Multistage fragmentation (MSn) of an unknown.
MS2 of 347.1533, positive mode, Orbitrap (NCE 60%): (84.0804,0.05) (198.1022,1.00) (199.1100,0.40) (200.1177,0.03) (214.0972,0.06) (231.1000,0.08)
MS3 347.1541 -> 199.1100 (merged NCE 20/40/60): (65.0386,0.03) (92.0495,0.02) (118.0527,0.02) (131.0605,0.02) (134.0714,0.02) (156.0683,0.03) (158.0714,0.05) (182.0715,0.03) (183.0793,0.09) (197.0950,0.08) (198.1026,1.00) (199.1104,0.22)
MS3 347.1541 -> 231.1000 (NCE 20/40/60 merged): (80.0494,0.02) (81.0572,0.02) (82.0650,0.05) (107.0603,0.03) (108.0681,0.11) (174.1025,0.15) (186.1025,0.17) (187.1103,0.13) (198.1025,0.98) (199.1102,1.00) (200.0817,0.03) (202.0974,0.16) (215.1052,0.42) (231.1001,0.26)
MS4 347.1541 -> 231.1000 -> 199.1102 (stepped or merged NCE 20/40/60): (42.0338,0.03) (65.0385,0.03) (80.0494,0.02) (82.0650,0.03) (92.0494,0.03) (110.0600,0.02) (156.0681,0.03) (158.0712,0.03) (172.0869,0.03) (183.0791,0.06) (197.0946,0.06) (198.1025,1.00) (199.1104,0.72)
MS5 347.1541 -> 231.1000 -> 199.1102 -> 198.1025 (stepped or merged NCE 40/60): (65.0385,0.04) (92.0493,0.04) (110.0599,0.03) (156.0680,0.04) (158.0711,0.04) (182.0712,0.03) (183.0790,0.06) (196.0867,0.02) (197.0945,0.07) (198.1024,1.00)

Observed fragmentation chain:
C17H23N4O2S+ -(C5H10NO2S)-> C12H13N3+
{"adduct": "[M+H]+", "formula": "C17H22N4O2S", "smiles": "Cc1cc(C)nc(Nc2ccc(S(=O)(=O)N3CCCCC3)cc2)n1"}
